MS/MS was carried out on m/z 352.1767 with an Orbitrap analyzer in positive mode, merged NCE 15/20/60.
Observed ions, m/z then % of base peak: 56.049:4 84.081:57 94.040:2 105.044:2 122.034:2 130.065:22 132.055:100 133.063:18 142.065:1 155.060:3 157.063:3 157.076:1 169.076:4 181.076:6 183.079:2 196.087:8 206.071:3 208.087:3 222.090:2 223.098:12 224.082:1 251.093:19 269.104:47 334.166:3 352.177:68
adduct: [M+H]+
formula: C19H21N5O2
smiles: O=C(c1cccc(NCc2cnc3ccnn3c2)c1)N1CCCC(O)C1
